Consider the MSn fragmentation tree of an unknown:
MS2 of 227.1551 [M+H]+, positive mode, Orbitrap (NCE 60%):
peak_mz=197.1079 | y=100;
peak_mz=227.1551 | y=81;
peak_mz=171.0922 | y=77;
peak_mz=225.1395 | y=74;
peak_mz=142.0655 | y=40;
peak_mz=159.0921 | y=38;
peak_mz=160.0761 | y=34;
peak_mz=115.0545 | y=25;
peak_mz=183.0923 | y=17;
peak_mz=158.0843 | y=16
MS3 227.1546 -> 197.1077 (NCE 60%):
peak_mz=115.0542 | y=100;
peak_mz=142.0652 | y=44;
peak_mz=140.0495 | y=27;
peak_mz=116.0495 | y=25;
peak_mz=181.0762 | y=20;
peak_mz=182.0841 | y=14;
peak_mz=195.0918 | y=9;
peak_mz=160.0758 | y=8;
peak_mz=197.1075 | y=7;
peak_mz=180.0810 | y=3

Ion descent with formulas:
C15H19N2+ -(C2H6)-> C13H13N2+
Write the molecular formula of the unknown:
C15H18N2
State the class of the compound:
Aminoquinolines and derivatives
Resolved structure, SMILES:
Cc1cc(N2CCCCC2)nc2ccccc12
